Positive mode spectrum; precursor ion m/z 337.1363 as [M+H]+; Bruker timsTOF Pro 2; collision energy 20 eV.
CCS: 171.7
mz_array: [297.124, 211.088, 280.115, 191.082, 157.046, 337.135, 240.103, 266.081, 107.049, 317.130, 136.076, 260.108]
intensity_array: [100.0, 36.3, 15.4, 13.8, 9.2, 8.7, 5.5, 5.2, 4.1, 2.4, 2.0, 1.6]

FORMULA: C17H18F2N2O3
SMILES: CNC(=O)c1ccc(OC)c(NCc2ccccc2OC(F)F)c1
